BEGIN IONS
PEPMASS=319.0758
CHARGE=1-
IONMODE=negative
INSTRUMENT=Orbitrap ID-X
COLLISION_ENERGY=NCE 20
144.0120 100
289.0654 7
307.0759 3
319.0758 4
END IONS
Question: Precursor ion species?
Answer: [M-H]-
Question: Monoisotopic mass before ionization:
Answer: 320.0831
Question: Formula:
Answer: C15H16N2O4S
Question: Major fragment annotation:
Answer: 289.0654 C14H13N2O3S-; 144.0120 C5H6NO2S-
Question: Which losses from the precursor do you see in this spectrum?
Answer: CH2O (formaldehyde) to 289.0654
Question: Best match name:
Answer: 1-methyl-4-(1,2,3,4-tetrahydroquinoline-1-sulfonyl)-1H-pyrrole-2-carboxylic acid
Question: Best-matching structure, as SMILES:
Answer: Cn1cc(S(=O)(=O)N2CCCc3ccccc32)cc1C(=O)O
